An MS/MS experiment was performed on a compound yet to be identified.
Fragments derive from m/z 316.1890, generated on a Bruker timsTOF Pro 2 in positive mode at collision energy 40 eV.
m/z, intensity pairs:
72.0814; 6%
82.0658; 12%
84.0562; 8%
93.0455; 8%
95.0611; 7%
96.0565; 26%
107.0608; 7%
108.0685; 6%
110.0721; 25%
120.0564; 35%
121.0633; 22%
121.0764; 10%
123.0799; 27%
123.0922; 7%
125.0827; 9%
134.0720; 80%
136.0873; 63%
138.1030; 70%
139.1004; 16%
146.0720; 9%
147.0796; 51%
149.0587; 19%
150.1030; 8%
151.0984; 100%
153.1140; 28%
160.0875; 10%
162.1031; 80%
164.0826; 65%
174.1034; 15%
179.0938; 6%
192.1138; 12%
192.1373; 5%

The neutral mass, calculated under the [M+H]+ assumption, is 316.1890 - 1.0073 = 315.1817 Da.
Candidate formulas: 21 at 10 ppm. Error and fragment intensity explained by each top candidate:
C12H22FN7O2 -0.6 ppm, 96%
C13H26N5O2P -2.2 ppm, 96%
C15H21N7O +3.1 ppm, 100%
The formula C15H21N7O best accounts for the observed fragments, at +3.1 ppm and RDBE 9.
Peak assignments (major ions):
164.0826 C8H10N3O+, loss of C7H12N4
162.1031 C9H12N3+, loss of C6H10N4O
151.0984 C7H11N4+, loss of C8H11N3O
138.1030 C7H12N3+, loss of C8H10N4O
136.0873 C7H10N3+, loss of C8H12N4O
134.0720 C7H8N3+, loss of C8H14N4O
120.0564 C6H6N3+, loss of C9H16N4O
For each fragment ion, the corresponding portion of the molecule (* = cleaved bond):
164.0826 *C(=O)Nc1cccnc1N(C)C
151.0984 *C1Cn2c(C)nnc2CN1C
138.1030 *Nc1cccnc1N(C)C
136.0873 *Nc1cccnc1N(C)C
This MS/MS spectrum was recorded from C1c2nnc(C)n2CC(C(=O)Nc2cccnc2N(C)C)N1C, which has the formula C15H21N7O.
